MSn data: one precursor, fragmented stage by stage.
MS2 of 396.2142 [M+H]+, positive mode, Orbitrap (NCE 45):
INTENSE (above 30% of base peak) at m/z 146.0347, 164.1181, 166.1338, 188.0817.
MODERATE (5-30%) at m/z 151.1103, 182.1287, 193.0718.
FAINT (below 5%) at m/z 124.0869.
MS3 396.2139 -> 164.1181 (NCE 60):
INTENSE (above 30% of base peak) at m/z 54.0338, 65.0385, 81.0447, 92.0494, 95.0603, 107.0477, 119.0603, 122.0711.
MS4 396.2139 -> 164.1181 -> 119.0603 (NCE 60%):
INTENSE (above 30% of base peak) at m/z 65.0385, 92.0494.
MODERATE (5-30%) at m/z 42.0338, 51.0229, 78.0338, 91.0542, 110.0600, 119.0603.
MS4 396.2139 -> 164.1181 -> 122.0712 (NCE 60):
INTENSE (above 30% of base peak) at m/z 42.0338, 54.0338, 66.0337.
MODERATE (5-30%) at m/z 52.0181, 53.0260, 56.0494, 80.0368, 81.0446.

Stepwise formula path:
C20H26N7O2+ -(C11H12N4O2)-> C9H14N3+ -(C2H7N)-> C7H7N2+
C20H26N7O2+ -(C11H12N4O2)-> C9H14N3+ -(C3H6)-> C6H8N3+
FORMULA: C20H25N7O2
SMILES: n1(C(C)C)ncc2cc(C(=O)NC3CCCN(c4cc(C)nn4C)C3=O)cnc21
